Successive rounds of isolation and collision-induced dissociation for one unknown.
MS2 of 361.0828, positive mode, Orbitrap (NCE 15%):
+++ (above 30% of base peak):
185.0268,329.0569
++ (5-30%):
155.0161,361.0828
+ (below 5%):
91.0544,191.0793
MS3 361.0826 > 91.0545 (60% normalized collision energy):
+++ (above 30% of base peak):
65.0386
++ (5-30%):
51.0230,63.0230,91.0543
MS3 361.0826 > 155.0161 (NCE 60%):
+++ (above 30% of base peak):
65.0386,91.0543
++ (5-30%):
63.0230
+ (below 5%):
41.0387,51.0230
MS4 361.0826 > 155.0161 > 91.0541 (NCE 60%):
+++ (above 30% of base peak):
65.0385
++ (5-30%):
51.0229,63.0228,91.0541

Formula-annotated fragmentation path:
C15H16F3N2O3S+ -(C8H9F3N2O3S)-> C7H7+
C15H16F3N2O3S+ -(C8H9F3N2O)-> C7H7O2S+ -(O2S)-> C7H7+
{"adduct": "[M+H]+", "formula": "C15H15F3N2O3S", "smiles": "COCc1ccccc1S(=O)(=O)NCc1cccc(C(F)(F)F)n1"}
